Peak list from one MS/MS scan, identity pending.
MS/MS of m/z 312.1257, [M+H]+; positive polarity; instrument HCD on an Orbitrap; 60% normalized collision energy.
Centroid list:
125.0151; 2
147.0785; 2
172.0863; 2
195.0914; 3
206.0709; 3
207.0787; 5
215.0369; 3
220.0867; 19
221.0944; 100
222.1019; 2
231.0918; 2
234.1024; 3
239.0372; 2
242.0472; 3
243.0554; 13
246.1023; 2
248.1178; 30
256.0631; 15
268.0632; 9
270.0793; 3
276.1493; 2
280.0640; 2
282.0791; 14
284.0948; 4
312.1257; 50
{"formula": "C18H18ClN3", "groups": "aniline nitrogen; nitrile; benzene ring; pyridine; aryl chloride", "smiles": "CCC1CCc2nc(N)c(C#N)c(-c3ccccc3Cl)c2C1"}
